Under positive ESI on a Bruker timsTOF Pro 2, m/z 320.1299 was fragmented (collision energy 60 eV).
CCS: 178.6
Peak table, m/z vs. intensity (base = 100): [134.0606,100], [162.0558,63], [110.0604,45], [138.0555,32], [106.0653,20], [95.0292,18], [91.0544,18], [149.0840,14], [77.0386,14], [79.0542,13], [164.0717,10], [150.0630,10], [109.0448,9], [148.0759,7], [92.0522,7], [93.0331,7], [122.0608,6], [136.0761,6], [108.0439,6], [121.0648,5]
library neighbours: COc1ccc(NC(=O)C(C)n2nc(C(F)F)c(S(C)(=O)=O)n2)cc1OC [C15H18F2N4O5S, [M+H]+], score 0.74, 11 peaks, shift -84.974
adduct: [M+H]+
formula: C17H18FNO4
fragments: 149.0840 C9H11NO+; 138.0555 C7H8NO2+; 134.0606 C8H8NO+; 110.0604 C6H8NO+; 106.0653 C7H8N+; 95.0292 C6H4F+; 91.0544 C7H7+; 77.0386 C6H5+
smiles: c1(F)ccc(OC(C)C(=O)Nc2ccc(OC)c(OC)c2)cc1
